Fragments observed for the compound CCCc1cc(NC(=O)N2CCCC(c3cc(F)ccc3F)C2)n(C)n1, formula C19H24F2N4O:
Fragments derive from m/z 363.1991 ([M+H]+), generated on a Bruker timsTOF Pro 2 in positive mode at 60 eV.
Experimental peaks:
> 30 %: [124.051 [C5H6N3O+]; 127.036 [C7H5F2+]; 166.098 [C8H12N3O+]]
5–30 %: [96.056 [C4H6N3+]; 122.035 [C5H4N3O+]; 137.059 [C6H7N3O+]; 153.051 [C9H7F2+]]
≤ 5 %: [81.045 [C4H5N2+]; 83.024 [C3H3N2O+]; 133.045 [C9H6F+]; 136.051 [C6H6N3O+]; 164.044 [C10H6F2+]]
CCS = 191.1
